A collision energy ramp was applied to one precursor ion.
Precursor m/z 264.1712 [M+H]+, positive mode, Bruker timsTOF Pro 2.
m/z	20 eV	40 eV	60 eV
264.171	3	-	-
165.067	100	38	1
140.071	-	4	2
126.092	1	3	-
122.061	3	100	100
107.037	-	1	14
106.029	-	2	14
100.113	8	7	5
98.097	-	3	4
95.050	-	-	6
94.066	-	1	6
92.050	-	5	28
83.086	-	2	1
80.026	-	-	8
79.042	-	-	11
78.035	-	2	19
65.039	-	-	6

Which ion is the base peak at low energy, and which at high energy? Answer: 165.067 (C8H9N2O2+) and 122.061 (C7H8NO+), respectively.
- Major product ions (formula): 165.067 C8H9N2O2+; 122.061 C7H8NO+; 107.037 C6H5NO+; 106.029 C6H4NO+; 92.050 C6H6N+; 79.042 C5H5N+; 78.035 C5H4N+
- Empirical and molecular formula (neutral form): C14H21N3O2
- Report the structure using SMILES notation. COc1ccnc(CNC(=O)N2CCCCCC2)c1
